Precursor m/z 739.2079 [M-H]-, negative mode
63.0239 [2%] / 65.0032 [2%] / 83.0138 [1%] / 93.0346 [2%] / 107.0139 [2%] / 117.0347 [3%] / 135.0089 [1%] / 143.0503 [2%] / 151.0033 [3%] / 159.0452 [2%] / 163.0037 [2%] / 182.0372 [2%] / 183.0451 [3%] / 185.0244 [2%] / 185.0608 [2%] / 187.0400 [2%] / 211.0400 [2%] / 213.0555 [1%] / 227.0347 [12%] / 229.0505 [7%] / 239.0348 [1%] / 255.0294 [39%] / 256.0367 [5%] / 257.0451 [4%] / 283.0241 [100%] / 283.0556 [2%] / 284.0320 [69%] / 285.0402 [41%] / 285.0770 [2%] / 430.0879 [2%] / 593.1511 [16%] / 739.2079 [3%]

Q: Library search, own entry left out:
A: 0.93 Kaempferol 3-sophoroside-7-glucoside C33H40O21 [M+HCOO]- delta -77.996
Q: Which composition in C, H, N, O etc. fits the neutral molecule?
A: C33H40O19
Q: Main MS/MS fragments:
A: 285.0402 C15H9O6-; 284.0320 C15H8O6-; 283.0241 C15H7O6-
Q: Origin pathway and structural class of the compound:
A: Shikimates and Phenylpropanoids / Flavonoids
Q: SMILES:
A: CC1OC(OCC2OC(Oc3c(-c4ccc(O)cc4)oc4cc(OC5OC(C)C(O)C(O)C5O)cc(O)c4c3=O)C(O)C(O)C2O)C(O)C(O)C1O
Q: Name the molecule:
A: Robinin
Q: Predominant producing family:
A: Fabaceae
Q: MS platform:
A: Orbitrap ID-X, MSn scans merged into one pseudo-MS2
Q: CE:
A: stepped or merged NCE 20/30/40/60
